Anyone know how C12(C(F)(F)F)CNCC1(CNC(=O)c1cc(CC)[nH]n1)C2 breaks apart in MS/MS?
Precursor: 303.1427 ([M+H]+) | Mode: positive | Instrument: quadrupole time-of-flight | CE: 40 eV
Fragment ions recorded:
strong (>30%): 164.0689 [C7H9F3N+] 123.0560 [C6H7N2O+]
medium (5-30%): 144.0629 94.0661
weak (<5%): 162.0530 [C7H7F3N+] 136.0377 [C5H5F3N+] 124.0378 [C4H5F3N+] 117.0519 [C6H7F2+] 115.0363 97.0457 95.0737 80.0507
Ion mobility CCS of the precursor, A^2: 165.9
